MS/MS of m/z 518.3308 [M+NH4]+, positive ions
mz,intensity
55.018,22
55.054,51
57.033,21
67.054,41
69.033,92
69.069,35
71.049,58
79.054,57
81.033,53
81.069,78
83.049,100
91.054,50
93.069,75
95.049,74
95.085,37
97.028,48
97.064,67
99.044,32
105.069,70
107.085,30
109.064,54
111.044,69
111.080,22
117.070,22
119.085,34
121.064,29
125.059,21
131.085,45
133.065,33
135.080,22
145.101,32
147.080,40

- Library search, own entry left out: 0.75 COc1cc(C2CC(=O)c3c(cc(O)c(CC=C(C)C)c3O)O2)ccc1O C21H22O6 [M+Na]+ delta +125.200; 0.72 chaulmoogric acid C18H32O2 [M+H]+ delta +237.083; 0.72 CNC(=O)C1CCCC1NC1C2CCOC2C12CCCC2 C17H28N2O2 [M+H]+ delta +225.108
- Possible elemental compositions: C22H44Cl2F2N6 (-0.6 ppm), C26H44O9 (-3.1 ppm), C24H47Cl2FN2O3 (+4.4 ppm); 71 CHNOPSFCl formulas within 5 ppm
- Anyone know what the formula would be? C26H44O9
- Which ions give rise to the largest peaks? 111.044 C6H7O2+, 105.069 C8H9+, 97.064 C6H9O+, 95.049 C6H7O+, 93.069 C7H9+, 83.049 C5H7O+, 81.069 C6H9+, 69.033 C4H5O+
- NPClassifier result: Polyketides > Linear polyketides > Open-chain polyketides
- What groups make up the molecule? carboxylic acid, ester, alcohol, epoxide, long alkyl chain
- Which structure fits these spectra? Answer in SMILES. CC(=CC(=O)OCCCCCCCCC(=O)O)CC1OCC(CC2OC2C(C)C(C)O)C(O)C1O
- State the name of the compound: Mupirocin
- Taxonomic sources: Pseudomonas fluorescens
- Instrument: Orbitrap ID-X
- Energy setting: NCE 60
